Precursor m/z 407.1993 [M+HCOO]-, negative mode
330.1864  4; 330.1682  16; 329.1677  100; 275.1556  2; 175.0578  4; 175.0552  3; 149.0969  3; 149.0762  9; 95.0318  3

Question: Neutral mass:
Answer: 362.2006
Question: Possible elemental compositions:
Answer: C21H31O3P (0.0 ppm), C20H27FN2O3 (+1.5 ppm), C10H25F3N8O3 (+2.6 ppm), C16H26N8S (+2.7 ppm), C23H26N2O2 (+4.6 ppm); 42 CHNOPSFCl formulas within 10 ppm
Question: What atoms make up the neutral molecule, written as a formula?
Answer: C20H27FN2O3
Question: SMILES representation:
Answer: C(=O)(NC1CCN(C(=O)CCOC)CC1)C1(Cc2ccc(F)cc2)CC1
Question: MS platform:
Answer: Bruker timsTOF Pro 2
Question: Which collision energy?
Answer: 40 eV
Question: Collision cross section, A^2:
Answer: 199.7
